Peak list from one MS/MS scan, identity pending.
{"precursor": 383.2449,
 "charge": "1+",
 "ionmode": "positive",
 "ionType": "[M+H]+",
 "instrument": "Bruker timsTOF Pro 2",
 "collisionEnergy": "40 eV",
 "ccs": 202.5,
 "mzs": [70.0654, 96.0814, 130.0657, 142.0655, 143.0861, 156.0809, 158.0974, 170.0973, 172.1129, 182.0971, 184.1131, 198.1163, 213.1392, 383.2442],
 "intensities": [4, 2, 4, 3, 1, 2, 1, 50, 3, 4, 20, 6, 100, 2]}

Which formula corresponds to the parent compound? C22H30N4O2. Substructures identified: amide, tertiary amine, benzene ring, indole, piperidine. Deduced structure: CC(=O)NC1CCCN(C(=O)CN2CCC(c3c[nH]c4ccccc34)CC2)C1.
